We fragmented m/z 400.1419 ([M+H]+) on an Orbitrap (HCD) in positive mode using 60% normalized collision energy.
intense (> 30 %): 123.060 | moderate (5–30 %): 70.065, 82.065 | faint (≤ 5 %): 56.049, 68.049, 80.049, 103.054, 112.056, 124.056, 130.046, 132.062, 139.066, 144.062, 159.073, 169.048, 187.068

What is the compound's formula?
C17H20F3N5OS
Anyone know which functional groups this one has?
amide, secondary amine, thioether, benzene ring, pyrrolidine, aryl fluoride
Write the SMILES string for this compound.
CSCc1cc(F)ccc1CNC(=O)c1nnn(C2CCNC2)c1C(F)F
